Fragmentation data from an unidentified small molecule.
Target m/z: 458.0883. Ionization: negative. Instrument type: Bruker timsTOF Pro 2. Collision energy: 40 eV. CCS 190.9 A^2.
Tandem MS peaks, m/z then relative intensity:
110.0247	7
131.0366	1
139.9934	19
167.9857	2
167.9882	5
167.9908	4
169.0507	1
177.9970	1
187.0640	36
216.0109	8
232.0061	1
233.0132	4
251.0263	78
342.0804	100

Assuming [M+HCOO]-, subtracting the adduct gives 458.0883 - 44.9982 = 413.0901 Da for the neutral.
formula_candidates=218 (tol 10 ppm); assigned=C19H18F3NO4S; error=-1.9 ppm; rdbe=10
Key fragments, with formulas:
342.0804 C18H16NO4S-, loss of C2H3F3O2
251.0263 C11H9NO4S-, loss of C9H10F3O2
167.9882 C7H4O3S-, loss of C13H15F3NO3
139.9934 C6H4O2S-, loss of C14H15F3NO4
110.0247 C5H4NO2-, loss of C15H15F3O4S
Substructures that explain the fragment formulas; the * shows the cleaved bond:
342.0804 *C1(O)CCN(C(=O)c2cccc(S(=O)(=O)Cc3ccccc3)c2)C1
251.0263 *C1(O)CCN(C(=O)c2cccc(S(*)(=O)=O)c2)C1
167.9882 *C(=O)c1cccc(S(*)(=O)=O)c1
139.9934 *c1cccc(S(*)(=O)=O)c1
Formula C19H18F3NO4S - structure FC(F)(F)C1(O)CCN(C(=O)c2cccc(S(=O)(=O)Cc3ccccc3)c2)C1.
